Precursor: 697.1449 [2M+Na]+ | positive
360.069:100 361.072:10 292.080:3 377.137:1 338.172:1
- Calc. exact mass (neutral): 337.0784
- So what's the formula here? C16H16FNO4S
- Which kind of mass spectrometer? Bruker timsTOF Pro 2
- Collision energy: 60 eV
- CCS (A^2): 251.0
